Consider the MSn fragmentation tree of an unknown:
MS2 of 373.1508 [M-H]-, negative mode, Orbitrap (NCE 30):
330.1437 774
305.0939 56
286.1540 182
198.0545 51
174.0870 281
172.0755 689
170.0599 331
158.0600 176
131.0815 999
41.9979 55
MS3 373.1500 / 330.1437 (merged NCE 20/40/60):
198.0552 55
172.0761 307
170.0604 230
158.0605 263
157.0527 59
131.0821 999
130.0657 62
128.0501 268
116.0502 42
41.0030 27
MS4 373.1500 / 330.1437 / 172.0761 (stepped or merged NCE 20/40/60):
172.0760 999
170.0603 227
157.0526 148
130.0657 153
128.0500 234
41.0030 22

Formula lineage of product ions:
C18H21N4O5-, minus CHNO gives C17H20N3O4-, minus C6H10N2O3 gives C11H10NO-
1. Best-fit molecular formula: C18H22N4O5
2. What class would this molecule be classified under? Organic acids and derivatives > Carboxylic acids and derivatives > Amino acids, peptides, and analogues
3. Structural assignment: CC(=O)c1cn(CC(=O)NC(CCCNC(N)=O)C(=O)O)c2ccccc12
